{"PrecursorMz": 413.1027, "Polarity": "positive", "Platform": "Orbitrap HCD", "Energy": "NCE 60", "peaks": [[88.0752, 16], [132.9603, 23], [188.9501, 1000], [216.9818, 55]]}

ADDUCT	[M+H]+
FORMULA	C19H22Cl2N2O4
NAME	3,5-dichloro-4-ethoxy-N-[2-(furan-2-yl)-2-(morpholin-4-yl)ethyl]benzamide
SMILES	CCOc1c(Cl)cc(C(=O)NCC(c2ccco2)N2CCOCC2)cc1Cl
